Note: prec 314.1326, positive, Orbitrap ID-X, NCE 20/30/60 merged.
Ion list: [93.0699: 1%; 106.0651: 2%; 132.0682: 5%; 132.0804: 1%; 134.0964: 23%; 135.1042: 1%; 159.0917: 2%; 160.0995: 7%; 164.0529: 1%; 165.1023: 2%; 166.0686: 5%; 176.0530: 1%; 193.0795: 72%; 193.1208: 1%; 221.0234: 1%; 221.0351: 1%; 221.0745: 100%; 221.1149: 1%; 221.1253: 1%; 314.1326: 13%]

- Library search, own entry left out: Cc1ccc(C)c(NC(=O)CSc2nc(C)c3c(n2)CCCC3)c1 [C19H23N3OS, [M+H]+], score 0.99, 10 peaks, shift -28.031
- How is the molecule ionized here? [M+H]+
- Exact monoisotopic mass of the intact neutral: 313.1249
- State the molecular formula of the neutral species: C17H19N3OS
- Molecular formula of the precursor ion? C17H20N3OS+
- Which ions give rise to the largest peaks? 221.0745 C11H13N2OS+, 193.0795 C10H13N2S+, 132.0682 C8H8N2+
- What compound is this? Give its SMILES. Cc1nc(SCC(=O)Nc2ccccc2)nc2c1CCCC2
